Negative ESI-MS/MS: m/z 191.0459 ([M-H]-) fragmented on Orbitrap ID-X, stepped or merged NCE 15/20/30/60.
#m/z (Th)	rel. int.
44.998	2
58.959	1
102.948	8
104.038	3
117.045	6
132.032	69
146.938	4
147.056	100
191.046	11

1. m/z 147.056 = C8H7N2O-
2. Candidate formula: C9H8N2O3
3. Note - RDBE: 7
4. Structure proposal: O=C(O)Cn1c(=O)[nH]c2ccccc21
